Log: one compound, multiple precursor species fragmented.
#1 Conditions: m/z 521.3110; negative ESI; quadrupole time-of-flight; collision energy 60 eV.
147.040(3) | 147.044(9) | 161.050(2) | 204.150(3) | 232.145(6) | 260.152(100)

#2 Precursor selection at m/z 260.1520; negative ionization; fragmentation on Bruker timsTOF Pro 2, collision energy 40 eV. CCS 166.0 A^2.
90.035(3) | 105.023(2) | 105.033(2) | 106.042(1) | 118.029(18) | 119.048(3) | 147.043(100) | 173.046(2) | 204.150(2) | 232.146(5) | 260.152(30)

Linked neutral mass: 261.1591 from 521.3110 as [2M-H]-, 261.1593 from 260.1520 as [M-H]-
{"formula": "C13H19N5O", "fragments": "from the [M-H]- precursor, 147.043 C7H5N3O-", "smiles": "CNC1CCCN(Cc2cc(=O)n3nccc3[nH]2)C1"}
